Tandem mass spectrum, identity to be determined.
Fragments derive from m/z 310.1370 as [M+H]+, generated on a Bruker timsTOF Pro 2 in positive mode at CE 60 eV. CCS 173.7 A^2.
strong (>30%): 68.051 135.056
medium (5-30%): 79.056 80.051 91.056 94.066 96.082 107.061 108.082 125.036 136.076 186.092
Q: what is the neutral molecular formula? C15H17F2N3O2. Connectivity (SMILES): O=C(c1cc(=O)[nH]c(C2CC2)n1)N1CCC2C(CC1)C2(F)F. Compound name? 2-cyclopropyl-6-{8,8-difluoro-4-azabicyclo[5.1.0]octane-4-carbonyl}-3,4-dihydropyrimidin-4-one.
